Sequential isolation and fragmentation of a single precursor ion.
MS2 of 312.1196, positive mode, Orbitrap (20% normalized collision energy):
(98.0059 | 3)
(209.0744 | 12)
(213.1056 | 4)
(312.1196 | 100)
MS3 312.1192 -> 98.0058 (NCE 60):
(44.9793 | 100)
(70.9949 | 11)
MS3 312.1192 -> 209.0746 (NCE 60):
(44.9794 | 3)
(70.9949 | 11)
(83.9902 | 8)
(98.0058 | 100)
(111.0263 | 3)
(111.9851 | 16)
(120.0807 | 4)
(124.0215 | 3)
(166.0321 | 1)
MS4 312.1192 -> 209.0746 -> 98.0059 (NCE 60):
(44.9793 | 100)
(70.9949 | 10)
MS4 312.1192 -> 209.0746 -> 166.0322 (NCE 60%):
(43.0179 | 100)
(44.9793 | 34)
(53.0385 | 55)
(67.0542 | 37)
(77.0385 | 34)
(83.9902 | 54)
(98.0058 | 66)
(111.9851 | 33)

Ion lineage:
C14H22N3OS2+ -(C10H18N2OS)-> C4H4NS+
C14H22N3OS2+ -(C4H9NS)-> C10H13N2OS+ -(C6H9NO)-> C4H4NS+
C14H22N3OS2+ -(C4H9NS)-> C10H13N2OS+ -(C2H5N)-> C8H8NOS+
Adduct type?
[M+H]+
Molecular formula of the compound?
C14H21N3OS2
Identify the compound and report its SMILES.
O=C(C1CCCN(Cc2cncs2)C1)N1CCSCC1
